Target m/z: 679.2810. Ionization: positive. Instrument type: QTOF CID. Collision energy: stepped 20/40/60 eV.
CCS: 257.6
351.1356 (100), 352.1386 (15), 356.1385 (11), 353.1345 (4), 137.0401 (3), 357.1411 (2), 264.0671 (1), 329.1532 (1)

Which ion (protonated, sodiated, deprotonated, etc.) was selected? [2M+Na]+
What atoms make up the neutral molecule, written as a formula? C15H24N2O4S
Chemical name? (2S)-N-ethyl-2-(4-methoxybenzenesulfonamido)-N,3-dimethylbutanamide
Identify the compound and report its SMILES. CCN(C)C(=O)C(NS(=O)(=O)c1ccc(OC)cc1)C(C)C
